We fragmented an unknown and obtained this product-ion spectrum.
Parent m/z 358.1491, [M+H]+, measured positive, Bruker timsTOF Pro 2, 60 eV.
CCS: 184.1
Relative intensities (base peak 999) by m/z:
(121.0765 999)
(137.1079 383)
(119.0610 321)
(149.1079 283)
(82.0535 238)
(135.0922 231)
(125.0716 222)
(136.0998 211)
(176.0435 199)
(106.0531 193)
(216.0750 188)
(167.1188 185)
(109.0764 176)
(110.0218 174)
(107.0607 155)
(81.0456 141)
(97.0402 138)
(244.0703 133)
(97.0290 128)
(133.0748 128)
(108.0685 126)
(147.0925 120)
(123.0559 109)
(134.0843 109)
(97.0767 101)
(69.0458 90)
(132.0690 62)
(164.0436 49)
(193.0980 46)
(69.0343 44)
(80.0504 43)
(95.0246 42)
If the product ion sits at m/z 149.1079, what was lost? C6H6F3N3O2. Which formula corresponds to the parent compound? C15H18F3N5O2. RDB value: 8. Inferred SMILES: CCn1ccnc1C1OCCC1C(=O)Nc1cnn(CC(F)(F)F)c1.
